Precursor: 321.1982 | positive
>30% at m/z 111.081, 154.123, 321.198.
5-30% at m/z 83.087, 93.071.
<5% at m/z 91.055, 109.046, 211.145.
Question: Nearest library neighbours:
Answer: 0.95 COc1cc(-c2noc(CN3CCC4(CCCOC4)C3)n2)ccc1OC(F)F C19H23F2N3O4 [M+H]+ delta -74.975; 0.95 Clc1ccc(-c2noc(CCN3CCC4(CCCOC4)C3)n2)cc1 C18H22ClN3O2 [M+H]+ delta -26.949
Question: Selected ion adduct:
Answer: [M+H]+
Question: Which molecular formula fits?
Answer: C18H25FN2O2
Question: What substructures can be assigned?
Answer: amide; tertiary amine; benzene ring; pyrrolidine; aryl fluoride
Question: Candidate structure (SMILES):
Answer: CN(Cc1ccc(F)cc1)C(=O)CN1CCC2(CCCOC2)C1
Question: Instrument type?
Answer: Bruker timsTOF Pro 2
Question: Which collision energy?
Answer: stepped 20/40/60 eV
Question: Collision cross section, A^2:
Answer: 180.9
